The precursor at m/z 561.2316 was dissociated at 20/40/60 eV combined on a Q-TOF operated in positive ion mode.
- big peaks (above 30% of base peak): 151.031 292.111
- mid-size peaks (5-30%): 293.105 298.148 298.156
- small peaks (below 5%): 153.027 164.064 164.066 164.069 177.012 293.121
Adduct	[2M+Na]+
Formula	C12H19N3O2S
Precursor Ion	C24H38N6NaO4S2+
Fragments	151.031 C5H8N2NaS+
Groups	urea; thiazole
Smiles	CCc1csc(NC(=O)NC(C)C2CCCO2)n1
